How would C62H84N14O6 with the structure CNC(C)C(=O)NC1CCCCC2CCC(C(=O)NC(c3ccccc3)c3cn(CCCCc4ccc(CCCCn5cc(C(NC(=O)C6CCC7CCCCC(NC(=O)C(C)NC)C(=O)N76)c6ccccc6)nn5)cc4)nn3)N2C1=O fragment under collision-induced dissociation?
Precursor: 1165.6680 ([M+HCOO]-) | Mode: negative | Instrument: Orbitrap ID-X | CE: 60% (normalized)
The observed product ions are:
Abundant, above 30% of base peak: 291.182; 206.129; 101.072; 189.103. Less abundant, 5-30%: 112.040.
